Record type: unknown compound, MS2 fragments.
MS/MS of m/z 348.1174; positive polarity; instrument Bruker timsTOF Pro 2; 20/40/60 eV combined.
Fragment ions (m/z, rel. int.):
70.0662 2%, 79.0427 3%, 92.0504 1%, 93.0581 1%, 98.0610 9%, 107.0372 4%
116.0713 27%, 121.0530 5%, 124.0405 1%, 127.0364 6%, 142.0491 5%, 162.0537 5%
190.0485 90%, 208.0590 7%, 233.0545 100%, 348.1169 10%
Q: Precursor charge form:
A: [M+H]+
Q: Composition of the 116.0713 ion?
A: C5H10NO2+
Q: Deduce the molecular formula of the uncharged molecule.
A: C14H16F3N3O4
Q: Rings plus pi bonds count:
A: 7
Q: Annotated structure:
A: O=C(O)C1CCN(C(=O)NCc2cccc(OCC(F)(F)F)n2)C1
